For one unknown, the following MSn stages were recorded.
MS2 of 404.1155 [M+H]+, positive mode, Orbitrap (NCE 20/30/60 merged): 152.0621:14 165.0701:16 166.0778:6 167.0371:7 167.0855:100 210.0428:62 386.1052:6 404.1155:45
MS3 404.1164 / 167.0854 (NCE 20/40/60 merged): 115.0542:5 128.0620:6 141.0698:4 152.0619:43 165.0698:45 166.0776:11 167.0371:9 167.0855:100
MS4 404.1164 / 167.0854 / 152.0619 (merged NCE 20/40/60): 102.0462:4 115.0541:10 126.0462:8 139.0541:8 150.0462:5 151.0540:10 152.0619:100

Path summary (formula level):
C23H19ClN3O2+, minus C10H8ClN3O2 gives C13H11+, minus CH3 gives C12H8+
formula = C23H18ClN3O2
smiles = Cc1nc2ccc(Cl)cn2c(=O)c1NC(=O)C(c1ccccc1)c1ccccc1
